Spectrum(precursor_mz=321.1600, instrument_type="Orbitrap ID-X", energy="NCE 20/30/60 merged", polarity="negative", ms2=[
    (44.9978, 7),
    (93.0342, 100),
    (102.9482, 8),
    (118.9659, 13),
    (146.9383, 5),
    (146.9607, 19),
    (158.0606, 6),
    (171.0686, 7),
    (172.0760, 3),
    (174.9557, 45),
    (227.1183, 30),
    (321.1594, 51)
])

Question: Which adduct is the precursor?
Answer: [M-H]-
Question: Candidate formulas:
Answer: C20H22N2O2 (-2.6 ppm), C12H24ClFN6O (-3.5 ppm), C13H22N8S (-4.8 ppm), C18H21F3N2 (+4.9 ppm); 15 CHNOPSFCl formulas within 5 ppm
Question: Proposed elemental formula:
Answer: C20H22N2O2
Question: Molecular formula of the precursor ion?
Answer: C20H21N2O2-
Question: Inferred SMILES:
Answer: Cc1ccc2[nH]c(CNCCCOc3ccccc3)cc(=O)c2c1
